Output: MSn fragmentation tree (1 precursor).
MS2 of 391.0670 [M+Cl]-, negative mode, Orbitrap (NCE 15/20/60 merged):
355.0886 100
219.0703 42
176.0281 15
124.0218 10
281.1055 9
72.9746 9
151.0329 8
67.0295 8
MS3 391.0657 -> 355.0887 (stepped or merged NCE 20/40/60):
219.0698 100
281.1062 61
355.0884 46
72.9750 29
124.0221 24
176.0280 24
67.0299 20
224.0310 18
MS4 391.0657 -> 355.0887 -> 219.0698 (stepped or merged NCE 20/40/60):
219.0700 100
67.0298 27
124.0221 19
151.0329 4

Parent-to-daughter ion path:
C14H20ClN4O3S2- -(ClH)-> C14H19N4O3S2-
{"formula": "C14H20N4O3S2", "smiles": "Cc1sc2nc(SCC(=O)NCCOCCO)nc(N)c2c1C"}
